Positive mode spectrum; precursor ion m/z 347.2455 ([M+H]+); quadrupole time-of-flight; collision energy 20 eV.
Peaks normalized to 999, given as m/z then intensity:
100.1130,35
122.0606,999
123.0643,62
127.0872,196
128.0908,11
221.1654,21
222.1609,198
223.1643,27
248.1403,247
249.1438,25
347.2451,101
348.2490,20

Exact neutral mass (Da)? 346.2369. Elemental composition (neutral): C19H30N4O2. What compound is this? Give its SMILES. O=C(NC1CCCCC1)NC1CCN(C(=O)c2ccc(C)n2C)CC1.
